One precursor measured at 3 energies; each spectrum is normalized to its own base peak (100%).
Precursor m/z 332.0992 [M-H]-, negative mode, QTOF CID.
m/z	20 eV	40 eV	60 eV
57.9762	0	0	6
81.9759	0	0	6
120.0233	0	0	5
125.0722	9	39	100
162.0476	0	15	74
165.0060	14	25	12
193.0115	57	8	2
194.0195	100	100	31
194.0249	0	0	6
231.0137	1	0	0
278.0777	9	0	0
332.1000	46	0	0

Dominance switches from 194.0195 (C8H5FN3S-) to 125.0722 (C6H9N2O-) across the collision energy range.
{"fragments": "194.0195 C8H5FN3S-, 162.0476 C8H5FN3-, 125.0722 C6H9N2O-", "formula": "C15H16FN5OS", "smiles": "C(C)(C)(C)c1nc(CSc2nnc(-c3ccccc3F)[nH]2)no1"}
